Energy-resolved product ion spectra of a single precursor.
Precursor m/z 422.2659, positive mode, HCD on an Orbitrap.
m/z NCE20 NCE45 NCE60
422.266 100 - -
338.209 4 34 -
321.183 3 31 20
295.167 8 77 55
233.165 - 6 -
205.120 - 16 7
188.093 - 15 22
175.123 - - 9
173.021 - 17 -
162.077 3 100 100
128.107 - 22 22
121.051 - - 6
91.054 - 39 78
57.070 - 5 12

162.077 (C7H8N5+) becomes the base peak at high energy, while 422.266 (C23H32N7O+) holds that role at low energy.
What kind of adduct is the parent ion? [M+H]+. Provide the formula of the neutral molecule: C23H31N7O. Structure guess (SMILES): CC(C)CC(=O)NCCn1ncc2c(N3CCN(Cc4ccccc4)CC3)ncnc21.
